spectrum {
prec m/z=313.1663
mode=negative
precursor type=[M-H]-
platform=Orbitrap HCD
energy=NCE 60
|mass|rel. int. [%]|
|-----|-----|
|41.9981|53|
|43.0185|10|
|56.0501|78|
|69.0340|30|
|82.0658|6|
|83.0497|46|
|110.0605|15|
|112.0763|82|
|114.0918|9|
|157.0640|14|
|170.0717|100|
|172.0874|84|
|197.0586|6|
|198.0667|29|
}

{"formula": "C17H22N4O2", "smiles": "Cn1ccnc1-c1cccc(NC(=O)N2CCCC(CO)C2)c1"}
